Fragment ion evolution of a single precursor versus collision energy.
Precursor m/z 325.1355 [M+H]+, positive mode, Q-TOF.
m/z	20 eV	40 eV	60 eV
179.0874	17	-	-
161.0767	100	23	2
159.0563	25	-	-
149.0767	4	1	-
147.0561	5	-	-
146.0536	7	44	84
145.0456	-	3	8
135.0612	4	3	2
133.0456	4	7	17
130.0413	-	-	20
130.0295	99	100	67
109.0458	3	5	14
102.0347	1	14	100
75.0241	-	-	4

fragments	179.0874 C11H12FO+; 161.0767 C11H10F+; 146.0536 C10H7F+; 133.0456 C9H6F+; 130.0413 C9H6O+; 109.0458 C7H6F+
formula	C19H17FN2O2
smiles	N#Cc1ccc(C(=O)NCC2CCOC2c2ccc(F)cc2)cc1
